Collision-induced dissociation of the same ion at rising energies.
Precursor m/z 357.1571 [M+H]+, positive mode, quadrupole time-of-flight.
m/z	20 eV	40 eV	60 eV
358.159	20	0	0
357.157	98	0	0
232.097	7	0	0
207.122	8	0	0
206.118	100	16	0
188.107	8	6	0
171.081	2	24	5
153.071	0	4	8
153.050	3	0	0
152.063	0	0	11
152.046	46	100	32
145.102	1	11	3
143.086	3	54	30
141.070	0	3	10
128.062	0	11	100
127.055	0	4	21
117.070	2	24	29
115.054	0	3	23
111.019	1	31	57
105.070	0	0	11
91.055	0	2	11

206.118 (C12H16NO2+) dominates at low energy and 128.062 (C10H8+) at high energy.
Q: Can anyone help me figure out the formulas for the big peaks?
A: 206.118 C12H16NO2+, 171.081 C12H11O+, 152.063 C12H8+, 152.046 C6H6N3O2+, 145.102 C11H13+, 143.086 C11H11+, 141.070 C11H9+, 128.062 C10H8+
Q: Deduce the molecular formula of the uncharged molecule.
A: C18H20N4O4
Q: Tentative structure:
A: COc1cc(NC(=O)N2CCC(c3ccccc3C(=O)O)CC2)ncn1
Q: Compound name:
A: 2-{1-[(6-methoxypyrimidin-4-yl)carbamoyl]piperidin-4-yl}benzoic acid
